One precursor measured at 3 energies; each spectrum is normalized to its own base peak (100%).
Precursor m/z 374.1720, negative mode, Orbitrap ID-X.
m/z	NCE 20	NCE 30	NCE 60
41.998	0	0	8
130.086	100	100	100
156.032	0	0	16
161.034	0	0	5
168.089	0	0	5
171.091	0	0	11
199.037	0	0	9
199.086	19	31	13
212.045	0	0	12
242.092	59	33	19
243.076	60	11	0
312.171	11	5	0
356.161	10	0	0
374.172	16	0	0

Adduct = [M-H]-
Formula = C19H25N3O5
Smiles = c1cccc2[nH]c(=O)n(C(C(=O)NC(CC(C)C)C(=O)O)C(C)C)c(=O)c12
Name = EiM07-17670
